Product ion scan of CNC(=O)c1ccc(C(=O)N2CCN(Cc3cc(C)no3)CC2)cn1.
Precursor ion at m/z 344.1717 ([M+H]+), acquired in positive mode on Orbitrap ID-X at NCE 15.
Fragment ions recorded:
Major:
344.1713 [C17H22N5O3+]
Moderate:
163.0501 [C8H7N2O2+] 232.1080 [C12H14N3O2+] 261.1344 [C13H17N4O2+]
Minor:
165.0658 [C8H9N2O2+] 180.1130 [C9H14N3O+] 244.1080 [C13H14N3O2+]
